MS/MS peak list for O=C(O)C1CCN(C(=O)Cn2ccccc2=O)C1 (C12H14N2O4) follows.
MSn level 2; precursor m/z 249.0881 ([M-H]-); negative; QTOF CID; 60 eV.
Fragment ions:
[78.038, 0.11]; [81.034, 0.11]; [94.030, 1.00]; [122.016, 0.03]
CCS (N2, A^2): 158.0
